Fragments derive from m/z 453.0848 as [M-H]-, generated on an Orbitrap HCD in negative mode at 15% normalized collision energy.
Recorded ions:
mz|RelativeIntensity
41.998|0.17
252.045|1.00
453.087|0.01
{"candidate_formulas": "C19H17F3N4O4S (-0.4 ppm), C20H21F2N2O4PS (-1.5 ppm), C17H17ClF2N8OS (+4.0 ppm); 194 CHNOPSFCl formulas within 5 ppm", "formula": "C19H17F3N4O4S", "precursor_ion": "C19H16F3N4O4S-", "fragments": "252.045 C10H10N3O3S-; 41.998 CNO-", "smiles": "CN(C)S(=O)(=O)c1ccc(-c2nnc(C(=O)NCc3ccc(C(F)(F)F)cc3)o2)cc1", "name": "5-[4-(DIMETHYLSULFAMOYL)PHENYL]-N-{[4-(TRIFLUOROMETHYL)PHENYL]METHYL}-1,3,4-OXADIAZOLE-2-CARBOXAMIDE"}
